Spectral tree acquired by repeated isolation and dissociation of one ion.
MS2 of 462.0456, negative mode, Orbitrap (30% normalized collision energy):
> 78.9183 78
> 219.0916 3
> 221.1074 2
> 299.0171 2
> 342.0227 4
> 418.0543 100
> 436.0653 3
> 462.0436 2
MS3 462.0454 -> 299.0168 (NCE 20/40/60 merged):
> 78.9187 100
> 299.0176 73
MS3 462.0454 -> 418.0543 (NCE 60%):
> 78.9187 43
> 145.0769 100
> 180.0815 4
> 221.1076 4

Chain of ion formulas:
C23H17BrN3O3- -(CO2)-> C22H17BrN3O-
Question: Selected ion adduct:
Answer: [M-H]-
Question: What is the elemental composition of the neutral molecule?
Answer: C23H18BrN3O3
Question: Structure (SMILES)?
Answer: Cc1cc(C=C(C#N)C(=O)Nc2cccc(Br)c2)c(C)n1-c1ccc(C(=O)O)cc1
